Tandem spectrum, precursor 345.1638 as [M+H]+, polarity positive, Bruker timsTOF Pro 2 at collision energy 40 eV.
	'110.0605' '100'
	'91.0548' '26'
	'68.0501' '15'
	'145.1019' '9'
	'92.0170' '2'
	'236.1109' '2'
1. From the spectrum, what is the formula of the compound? C19H24N2O2S
2. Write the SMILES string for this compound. Cc1noc(C)c1CSCC(=O)NCC1(c2ccccc2)CCC1
